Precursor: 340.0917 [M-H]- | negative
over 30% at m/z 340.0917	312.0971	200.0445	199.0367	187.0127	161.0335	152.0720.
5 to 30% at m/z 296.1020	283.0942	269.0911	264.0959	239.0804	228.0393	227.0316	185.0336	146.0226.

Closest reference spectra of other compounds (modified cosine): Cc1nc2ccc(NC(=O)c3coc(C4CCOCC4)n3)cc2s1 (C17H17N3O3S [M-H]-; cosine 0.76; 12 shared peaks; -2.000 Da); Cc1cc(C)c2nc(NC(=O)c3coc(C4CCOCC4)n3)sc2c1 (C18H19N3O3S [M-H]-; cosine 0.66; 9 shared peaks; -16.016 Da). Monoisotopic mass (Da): 341.0987. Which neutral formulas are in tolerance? C15H14F3N3O3 (+0.7 ppm), C11H13F2N9S (+2.1 ppm), C20H20ClNS (-4.5 ppm), C14H19ClF3NO3 (-4.6 ppm); 40 CHNOPSFCl formulas within 5 ppm. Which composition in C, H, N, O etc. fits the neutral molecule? C15H14F3N3O3. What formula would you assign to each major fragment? 312.0971 C14H13F3N3O2-; 283.0942 C13H12F3N3O-; 264.0959 C13H12F2N3O-; 228.0393 C9H5F3N3O-; 187.0127 C7H2F3N2O-; 161.0335 C6H4F3N2-; 152.0720 C8H10NO2-; 146.0226 C6H3F3N-. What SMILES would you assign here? C1COCCC1c1nc(C(=O)Nc2ccc(C(F)(F)F)nc2)co1. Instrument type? Orbitrap ID-X. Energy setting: NCE 45.
